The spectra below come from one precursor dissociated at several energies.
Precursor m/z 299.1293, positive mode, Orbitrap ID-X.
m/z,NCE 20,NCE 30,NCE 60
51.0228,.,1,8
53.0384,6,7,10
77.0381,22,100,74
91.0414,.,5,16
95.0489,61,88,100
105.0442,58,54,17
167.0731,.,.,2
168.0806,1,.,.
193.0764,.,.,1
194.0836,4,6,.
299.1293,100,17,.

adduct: [M]+
fragments: 77.0381 C6H5+
formula: C19H15N4+
smiles: c1ccc(-c2nn(-c3ccccc3)[n+](-c3ccccc3)n2)cc1
name: Triphenyltetrazolium
